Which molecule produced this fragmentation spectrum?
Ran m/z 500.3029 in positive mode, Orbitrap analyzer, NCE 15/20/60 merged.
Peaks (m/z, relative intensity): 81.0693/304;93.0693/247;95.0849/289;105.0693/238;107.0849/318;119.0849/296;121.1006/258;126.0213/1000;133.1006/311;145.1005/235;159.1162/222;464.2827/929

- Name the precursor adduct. [M+H]+
- Which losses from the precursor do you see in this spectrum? H4O2 (two waters) to 464.2827
- Formula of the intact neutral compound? C26H45NO6S
- Identify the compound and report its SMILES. CC(CCC(=O)NCCS(=O)(=O)O)C1CCC2C3C(O)CC4CC(O)CCC4(C)C3CCC12C
